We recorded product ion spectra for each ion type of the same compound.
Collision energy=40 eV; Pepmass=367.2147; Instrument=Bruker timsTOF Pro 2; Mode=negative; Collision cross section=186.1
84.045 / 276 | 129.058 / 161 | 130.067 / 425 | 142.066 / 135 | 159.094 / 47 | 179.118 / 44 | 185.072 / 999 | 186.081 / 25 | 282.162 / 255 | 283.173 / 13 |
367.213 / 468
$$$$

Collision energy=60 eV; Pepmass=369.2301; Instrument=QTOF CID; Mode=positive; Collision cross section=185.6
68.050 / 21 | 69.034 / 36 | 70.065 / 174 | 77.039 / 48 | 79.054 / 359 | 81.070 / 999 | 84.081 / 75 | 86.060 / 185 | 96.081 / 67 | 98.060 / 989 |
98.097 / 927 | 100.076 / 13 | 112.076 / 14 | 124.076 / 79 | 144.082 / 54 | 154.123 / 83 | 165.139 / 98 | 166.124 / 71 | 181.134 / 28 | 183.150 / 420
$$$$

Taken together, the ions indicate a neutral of 368.2220 from 367.2147 as [M-H]-, 368.2228 from 369.2301 as [M+H]+.
Question: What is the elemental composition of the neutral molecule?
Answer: C21H28N4O2
Question: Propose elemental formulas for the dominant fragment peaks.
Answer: from the [M+H]+ precursor, 183.150 C10H19N2O+, 98.097 C6H12N+, 98.060 C5H8NO+, 81.070 C6H9+, 79.054 C6H7+
Question: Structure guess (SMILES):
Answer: O=C1CCCN1CC1CCCCN1C(=O)NCCc1ccc2[nH]ccc2c1
Question: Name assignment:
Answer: N-[2-(1H-indol-5-yl)ethyl]-2-[(2-oxopyrrolidin-1-yl)methyl]piperidine-1-carboxamide
